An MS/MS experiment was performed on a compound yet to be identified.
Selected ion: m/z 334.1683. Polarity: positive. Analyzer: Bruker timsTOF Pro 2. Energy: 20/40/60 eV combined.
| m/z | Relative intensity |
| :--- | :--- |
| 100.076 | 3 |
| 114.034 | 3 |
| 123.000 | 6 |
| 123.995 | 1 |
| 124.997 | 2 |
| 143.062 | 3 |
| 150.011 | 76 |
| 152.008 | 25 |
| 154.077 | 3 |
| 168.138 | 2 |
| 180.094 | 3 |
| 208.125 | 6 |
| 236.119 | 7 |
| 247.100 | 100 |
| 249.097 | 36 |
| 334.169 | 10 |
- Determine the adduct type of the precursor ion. [M+H]+
- Which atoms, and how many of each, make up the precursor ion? C18H25ClN3O+
- Formula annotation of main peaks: 247.100 C14H16ClN2+; 150.011 C8H5ClN+; 123.000 C7H4Cl+
- m/z 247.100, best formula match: C14H16ClN2+
- What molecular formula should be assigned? C18H24ClN3O
- How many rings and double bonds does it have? 8
- Top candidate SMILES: N#Cc1cc(Cl)ccc1CN1CCC(CN2CCOCC2)CC1
